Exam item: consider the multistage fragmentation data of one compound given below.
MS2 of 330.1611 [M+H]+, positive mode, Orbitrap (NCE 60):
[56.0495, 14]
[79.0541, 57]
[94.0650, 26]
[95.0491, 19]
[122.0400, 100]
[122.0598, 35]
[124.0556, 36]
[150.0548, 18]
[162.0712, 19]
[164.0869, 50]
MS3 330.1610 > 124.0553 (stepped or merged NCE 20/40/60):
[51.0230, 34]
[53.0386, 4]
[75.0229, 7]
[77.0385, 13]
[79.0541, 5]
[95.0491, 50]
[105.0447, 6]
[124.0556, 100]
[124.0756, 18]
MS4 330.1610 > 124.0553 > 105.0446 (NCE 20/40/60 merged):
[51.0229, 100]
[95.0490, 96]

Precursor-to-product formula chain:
C18H21FN3O2+ -(C11H14N2O2)-> C7H7FN+
1. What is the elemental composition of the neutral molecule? C18H20FN3O2
2. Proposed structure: CCc1cc(C(=O)NC2CCN(c3ccccc3F)C2)cc(=O)[nH]1
